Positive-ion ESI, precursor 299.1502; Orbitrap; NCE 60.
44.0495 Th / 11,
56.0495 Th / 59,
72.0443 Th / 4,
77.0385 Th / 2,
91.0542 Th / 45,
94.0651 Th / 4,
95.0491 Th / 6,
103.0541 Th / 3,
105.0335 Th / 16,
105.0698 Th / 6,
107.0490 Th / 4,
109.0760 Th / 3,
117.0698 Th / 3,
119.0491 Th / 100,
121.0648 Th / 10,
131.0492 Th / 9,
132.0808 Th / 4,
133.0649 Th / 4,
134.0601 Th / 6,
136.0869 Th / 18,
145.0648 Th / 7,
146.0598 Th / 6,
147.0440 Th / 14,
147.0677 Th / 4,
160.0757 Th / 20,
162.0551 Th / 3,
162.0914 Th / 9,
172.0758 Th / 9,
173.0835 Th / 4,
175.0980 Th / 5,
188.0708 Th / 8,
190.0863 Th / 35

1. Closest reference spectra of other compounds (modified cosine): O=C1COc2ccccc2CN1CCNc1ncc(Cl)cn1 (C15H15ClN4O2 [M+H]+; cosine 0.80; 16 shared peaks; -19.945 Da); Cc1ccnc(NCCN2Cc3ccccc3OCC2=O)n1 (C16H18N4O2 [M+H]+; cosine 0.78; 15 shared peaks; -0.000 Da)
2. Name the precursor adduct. [M+H]+
3. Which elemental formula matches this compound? C16H18N4O2
4. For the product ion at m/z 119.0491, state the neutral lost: C8H12N4O
5. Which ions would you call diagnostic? 91.0542 = benzyl/tropylium
6. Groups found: lactam; benzene ring; pyrimidine
7. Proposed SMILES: c12ccccc1OCC(=O)N(CCNc1ncc(C)cn1)C2
